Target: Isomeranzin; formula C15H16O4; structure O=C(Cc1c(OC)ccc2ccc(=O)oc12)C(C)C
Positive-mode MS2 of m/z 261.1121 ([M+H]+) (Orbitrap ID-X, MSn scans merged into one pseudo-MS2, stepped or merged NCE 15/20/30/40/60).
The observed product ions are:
189.054 (100)
131.049 (100)
103.054 (65)
77.038 (54)
95.049 (36)
51.023 (20)
243.102 (16)
159.044 (10)
261.112 (8)
161.060 (7)
102.046 (6)
53.039 (4)
187.039 (3)
105.070 (3)
201.054 (3)
177.055 (2)
